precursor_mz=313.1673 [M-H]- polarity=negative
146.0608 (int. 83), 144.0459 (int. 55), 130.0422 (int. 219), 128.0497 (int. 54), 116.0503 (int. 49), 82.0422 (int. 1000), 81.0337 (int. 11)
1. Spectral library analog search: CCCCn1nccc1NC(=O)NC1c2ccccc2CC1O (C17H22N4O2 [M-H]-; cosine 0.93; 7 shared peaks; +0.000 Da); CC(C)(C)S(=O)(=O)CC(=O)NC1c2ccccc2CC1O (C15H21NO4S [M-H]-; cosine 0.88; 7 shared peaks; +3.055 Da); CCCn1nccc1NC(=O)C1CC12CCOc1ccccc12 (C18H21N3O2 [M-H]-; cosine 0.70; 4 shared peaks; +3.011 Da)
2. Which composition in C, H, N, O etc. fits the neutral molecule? C17H22N4O2
3. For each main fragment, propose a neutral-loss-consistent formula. 146.0608 C9H8NO-, 144.0459 C9H6NO-, 130.0422 C7H4N3-, 128.0497 C9H6N-, 116.0503 C8H6N-, 82.0422 C3H4N3-
4. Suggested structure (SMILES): CC(C)(C)n1nccc1NC(=O)NC1c2ccccc2CC1O
5. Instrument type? Bruker timsTOF Pro 2
6. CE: 60 eV
7. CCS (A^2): 181.2
